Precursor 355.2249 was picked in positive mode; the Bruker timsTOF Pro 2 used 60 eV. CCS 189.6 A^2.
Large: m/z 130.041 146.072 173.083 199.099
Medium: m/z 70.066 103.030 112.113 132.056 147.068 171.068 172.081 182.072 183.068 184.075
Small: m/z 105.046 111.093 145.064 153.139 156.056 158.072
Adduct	[M+H]+
Formula	C19H26N6O
Smiles	C1CN(c2ccc3nccnc3n2)CCN1C1CCCN(C(C)C)C1=O
